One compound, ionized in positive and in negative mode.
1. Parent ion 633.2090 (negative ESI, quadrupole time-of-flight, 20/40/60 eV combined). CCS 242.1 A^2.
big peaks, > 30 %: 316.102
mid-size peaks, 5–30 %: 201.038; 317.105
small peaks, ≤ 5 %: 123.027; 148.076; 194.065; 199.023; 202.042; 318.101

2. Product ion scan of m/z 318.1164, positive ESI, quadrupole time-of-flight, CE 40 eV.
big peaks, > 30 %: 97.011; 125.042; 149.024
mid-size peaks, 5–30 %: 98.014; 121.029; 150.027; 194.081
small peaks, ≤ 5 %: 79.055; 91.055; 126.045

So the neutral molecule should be 317.1081 from 633.2090 as [2M-H]-; 317.1091 from 318.1164 as [M+H]+.
Molecular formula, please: C17H19NO3S. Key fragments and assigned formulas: from the [M+H]+ precursor, 194.081 C10H12NO3+, 149.024 C8H5O3+, 125.042 C7H9S+, 121.029 C7H5O2+, 97.011 C5H5S+. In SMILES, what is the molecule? c1ccc(C(=O)N(CC)C(C)Cc2ccsc2)cc1C(=O)O.
